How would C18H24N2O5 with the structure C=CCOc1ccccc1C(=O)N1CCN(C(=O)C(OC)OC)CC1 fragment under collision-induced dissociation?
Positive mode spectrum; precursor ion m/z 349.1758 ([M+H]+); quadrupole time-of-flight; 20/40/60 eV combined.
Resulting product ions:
1) 121.029; 0.20 <C7H5O2+>
2) 133.029; 0.20 <C8H5O2+>
3) 161.061; 0.48 <C10H9O2+>
4) 165.103; 0.49
5) 169.134; 0.21
6) 197.129; 0.50
7) 289.155; 0.37 <C16H21N2O3+>
8) 317.150; 1.00 <C17H21N2O4+>
Collision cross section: 183.3
